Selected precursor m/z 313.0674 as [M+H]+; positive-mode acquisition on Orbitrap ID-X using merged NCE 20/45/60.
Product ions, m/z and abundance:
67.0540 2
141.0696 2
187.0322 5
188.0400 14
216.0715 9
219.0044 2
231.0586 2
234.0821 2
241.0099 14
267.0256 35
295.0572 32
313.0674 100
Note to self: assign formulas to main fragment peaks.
295.0572 C13H15N2O2S2+; 267.0256 C11H11N2O2S2+; 241.0099 C9H9N2O2S2+
Can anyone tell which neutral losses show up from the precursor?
H2O (water) to 295.0572
Proposed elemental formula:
C13H16N2O3S2
Ring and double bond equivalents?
7
2D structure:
CS(=O)(=O)c1cccc2sc(N3CCCC(O)C3)nc12
